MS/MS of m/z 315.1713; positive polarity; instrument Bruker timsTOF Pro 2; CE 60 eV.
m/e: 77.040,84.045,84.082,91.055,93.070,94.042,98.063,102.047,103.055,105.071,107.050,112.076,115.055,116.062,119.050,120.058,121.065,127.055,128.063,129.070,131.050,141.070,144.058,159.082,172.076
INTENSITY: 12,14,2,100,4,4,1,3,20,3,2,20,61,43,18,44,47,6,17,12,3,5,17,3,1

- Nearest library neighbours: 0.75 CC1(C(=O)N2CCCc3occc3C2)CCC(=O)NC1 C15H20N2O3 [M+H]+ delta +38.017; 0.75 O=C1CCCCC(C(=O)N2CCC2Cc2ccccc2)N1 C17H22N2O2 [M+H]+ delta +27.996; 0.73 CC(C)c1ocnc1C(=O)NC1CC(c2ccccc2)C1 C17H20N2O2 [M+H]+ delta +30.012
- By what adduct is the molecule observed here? [M+H]+
- Possible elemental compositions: C18H22N2O3 (+3.1 ppm), C16H24F2N2S (+3.8 ppm), C10H26N4O5S (+5.2 ppm), C13H22F4N2O2 (+7.3 ppm); 36 CHNOPSFCl formulas within 10 ppm
- So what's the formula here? C18H22N2O3
- Translate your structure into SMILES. C#CCOc1ccc(CCNC(=O)C2CC(=O)N(CC)C2)cc1
